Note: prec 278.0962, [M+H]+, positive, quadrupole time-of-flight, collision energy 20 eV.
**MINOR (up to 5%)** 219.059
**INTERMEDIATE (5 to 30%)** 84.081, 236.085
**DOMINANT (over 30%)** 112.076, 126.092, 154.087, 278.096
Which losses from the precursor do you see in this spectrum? C2H2O (ketene) to 236.085
What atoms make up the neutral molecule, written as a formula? C13H15N3O2S
Functional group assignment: amide; piperidine; thiophene
Proposed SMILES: CC(=O)N1CCCC(c2nc(-c3ccsc3)no2)C1
Structure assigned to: 1-{3-[3-(thiophen-3-yl)-1,2,4-oxadiazol-5-yl]piperidin-1-yl}ethan-1-one
